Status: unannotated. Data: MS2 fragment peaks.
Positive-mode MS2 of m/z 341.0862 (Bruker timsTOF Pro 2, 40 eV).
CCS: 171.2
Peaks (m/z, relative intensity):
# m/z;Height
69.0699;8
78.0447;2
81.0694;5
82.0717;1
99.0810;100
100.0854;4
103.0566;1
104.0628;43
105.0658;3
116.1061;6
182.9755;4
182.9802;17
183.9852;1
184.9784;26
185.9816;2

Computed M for [M+H]+: 341.0862 - 1.0073 = 340.0789
Elemental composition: C15H21BrN2O2, +0.8 ppm, RDBE 6.
Fragment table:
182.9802 C8H8Br+, loss of C7H14N2O2
116.1061 C6H14NO+, loss of C9H8BrNO
104.0628 C8H8+, loss of C7H14BrN2O2
99.0810 C6H11O+, loss of C9H11BrN2O
81.0694 C6H9+, loss of C9H13BrN2O2
69.0699 C5H9+, loss of C10H13BrN2O2
Which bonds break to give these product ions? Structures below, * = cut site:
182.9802 *C(C)c1ccc(Br)cc1
116.1061 *NCC1CCOCC1
104.0628 *c1ccc(C(*)C)cc1
99.0810 *CC1CCOCC1
These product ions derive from C(C)(NC(=O)NCC1CCOCC1)c1ccc(Br)cc1, molecular formula C15H21BrN2O2.
